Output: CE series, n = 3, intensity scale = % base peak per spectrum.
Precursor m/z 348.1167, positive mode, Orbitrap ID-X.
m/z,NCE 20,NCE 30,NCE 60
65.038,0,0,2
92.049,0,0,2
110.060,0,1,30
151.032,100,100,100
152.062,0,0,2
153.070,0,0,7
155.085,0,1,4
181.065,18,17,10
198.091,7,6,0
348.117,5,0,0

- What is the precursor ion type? [M+H]+
- Which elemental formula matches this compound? C20H17N3OS
- Structure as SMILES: Cc1ccnc(NC(=S)NC(=O)c2ccc(-c3ccccc3)cc2)c1
